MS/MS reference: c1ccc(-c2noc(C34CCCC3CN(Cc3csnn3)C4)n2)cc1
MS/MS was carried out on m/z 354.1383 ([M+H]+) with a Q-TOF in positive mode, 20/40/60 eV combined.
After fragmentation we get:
354.1392  100 [C18H20N5OS+]; 208.0833  33; 110.0969  32 [C7H12N+]; 70.9957  18; 236.0857  17; 268.1451  16 [C16H18N3O+]; 131.0616  15 [C8H7N2+]; 180.0845  15; 81.0705  14 [C6H9+]; 77.0392  7 [C6H5+]; 256.1452  7 [C15H18N3O+]; 79.0549  6 [C6H7+]
CCS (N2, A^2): 183.6
